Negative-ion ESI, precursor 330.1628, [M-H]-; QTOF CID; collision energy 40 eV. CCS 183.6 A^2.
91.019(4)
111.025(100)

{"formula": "C18H22FN3O2", "smiles": "CC(C)n1ccc(C(=O)N2CC(c3ccccc3)C(F)(CO)C2)n1"}
